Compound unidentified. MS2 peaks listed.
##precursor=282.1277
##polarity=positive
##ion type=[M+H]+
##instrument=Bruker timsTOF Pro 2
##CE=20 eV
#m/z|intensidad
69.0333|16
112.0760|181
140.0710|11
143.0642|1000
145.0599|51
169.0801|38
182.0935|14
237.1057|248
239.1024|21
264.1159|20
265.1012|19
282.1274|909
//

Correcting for [M+H]+, the parent compound comes out at 282.1277 - 1.0073 = 281.1204 Da.
Even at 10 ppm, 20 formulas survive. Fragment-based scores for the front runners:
C10H20FN3O3S -1.8 ppm, 79%
C13H19N3O2S +2.2 ppm, 96%
C11H21FNO4P +4.3 ppm, 96%
C10H23N3O2S2 -9.8 ppm, 75%
Rather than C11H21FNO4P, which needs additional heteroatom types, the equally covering C13H19N3O2S is selected (+2.2 ppm, RDBE 6).
Interpreting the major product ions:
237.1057 C12H17N2OS+, loss of formamide (or NH3 + CO) (CH3NO)
169.0801 C8H13N2S+, loss of C5H7NO2
143.0642 C6H11N2S+, loss of C7H9NO2
112.0760 C6H10NO+, loss of C7H10N2OS
Substructure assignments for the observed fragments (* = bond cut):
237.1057 *CC(C)CC(*)C(=O)Nc1ncc(C(C)C)s1
143.0642 *Nc1ncc(C(C)C)s1
112.0760 *C1CC(C)CC(=O)N1
Answer: C13H19N3O2S, CC1CC(=O)NC(C(=O)Nc2ncc(C(C)C)s2)C1
